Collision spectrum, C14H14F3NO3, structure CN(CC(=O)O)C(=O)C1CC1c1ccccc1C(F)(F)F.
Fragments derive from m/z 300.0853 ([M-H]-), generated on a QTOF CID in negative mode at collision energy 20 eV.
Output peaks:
moz <- c(68.995, 145.027, 159.062, 168.083, 173.040, 185.058, 186.092, 192.039, 196.077, 197.059, 199.074, 211.037, 214.049, 216.082, 228.101, 236.089, 254.079, 256.095, 300.085)
RelativeIntensity <- c(11, 9, 3, 3, 3, 2, 12, 4, 3, 5, 2, 27, 8, 4, 3, 4, 3, 57, 100)
label <- c("CF3-", "C7H4F3-", NA, NA, "C11H6FO-", "C10H8F3-", "C12H12NO-", "C11H6F2O-", "C13H10NO-", "C11H8F3-", NA, NA, NA, "C13H11FNO-", "C12H13F3N-", "C13H12F2NO-", "C13H11F3NO-", "C13H13F3NO-", "C14H13F3NO3-")
